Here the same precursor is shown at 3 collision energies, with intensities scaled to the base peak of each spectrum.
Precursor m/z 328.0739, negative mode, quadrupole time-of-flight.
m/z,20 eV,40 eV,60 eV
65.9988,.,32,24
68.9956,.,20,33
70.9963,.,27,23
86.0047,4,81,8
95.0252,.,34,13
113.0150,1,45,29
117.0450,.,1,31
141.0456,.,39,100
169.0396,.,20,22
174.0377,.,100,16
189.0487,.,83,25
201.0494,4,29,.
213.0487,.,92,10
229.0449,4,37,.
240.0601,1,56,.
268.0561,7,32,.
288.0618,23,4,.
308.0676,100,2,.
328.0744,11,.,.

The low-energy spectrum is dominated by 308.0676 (C14H12F2N3OS-), the high-energy spectrum by 141.0456 (C9H5N2-).
1. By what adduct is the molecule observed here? [M-H]-
2. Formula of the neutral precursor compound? C14H14F3N3OS
3. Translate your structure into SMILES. Cc1csc(-c2cccc(NCC(=O)NCC(F)(F)F)c2)n1
